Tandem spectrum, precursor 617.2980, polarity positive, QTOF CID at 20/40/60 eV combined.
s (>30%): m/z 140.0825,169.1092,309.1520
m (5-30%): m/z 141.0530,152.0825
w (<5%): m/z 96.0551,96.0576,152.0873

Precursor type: [2M+H]+
Elemental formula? C15H18F2N4O
Peak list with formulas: 309.1520 C15H19F2N4O+
Annotated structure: CC(NCc1nnc2n1CCOCC2)c1ccc(F)cc1F
Chemical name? [(1S)-1-(2,4-difluorophenyl)ethyl]({5H,6H,8H,9H-[1,2,4]triazolo[4,3-d][1,4]oxazepin-3-yl}methyl)amine
